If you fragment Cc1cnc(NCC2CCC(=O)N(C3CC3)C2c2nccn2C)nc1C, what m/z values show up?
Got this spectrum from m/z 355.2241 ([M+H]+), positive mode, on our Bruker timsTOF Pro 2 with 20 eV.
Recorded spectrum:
dominant (30-100%): [220.1450; 355.2244]
intermediate (5-30%): [163.0871; 232.1449; 273.1716; 136.0875]
minor (0-5%): [298.1667]
